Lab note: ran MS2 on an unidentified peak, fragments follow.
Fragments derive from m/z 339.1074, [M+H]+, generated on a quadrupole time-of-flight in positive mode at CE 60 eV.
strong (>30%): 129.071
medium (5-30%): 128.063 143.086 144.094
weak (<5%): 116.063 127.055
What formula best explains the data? C16H23BrN2O. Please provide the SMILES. CC(C)NCC(=O)NC1CCCCc2cc(Br)ccc21.
